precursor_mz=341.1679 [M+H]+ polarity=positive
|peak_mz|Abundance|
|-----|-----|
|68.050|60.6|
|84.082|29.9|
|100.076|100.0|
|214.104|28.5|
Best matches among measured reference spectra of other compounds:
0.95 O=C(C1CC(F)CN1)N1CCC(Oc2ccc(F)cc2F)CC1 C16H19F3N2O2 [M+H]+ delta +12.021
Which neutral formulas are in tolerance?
C12H20N8O4 (-0.4 ppm), C17H22F2N2O3 (+2.3 ppm), C11H23F2N6O2P (+5.3 ppm), C16H30ClFO2S (-9.7 ppm); 45 CHNOPSFCl formulas within 10 ppm
Chemical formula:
C17H22F2N2O3
Functional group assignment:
amide; methoxy; secondary amine; benzene ring; piperidine; pyrrolidine; aryl fluoride
Identify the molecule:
4-(2,4-difluorophenoxy)-1-[(2S,4S)-4-methoxypyrrolidine-2-carbonyl]piperidine
Deduced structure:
COC1CNC(C(=O)N2CCC(Oc3ccc(F)cc3F)CC2)C1
Instrument:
Bruker timsTOF Pro 2
Energy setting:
40 eV
Collision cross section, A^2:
178.6
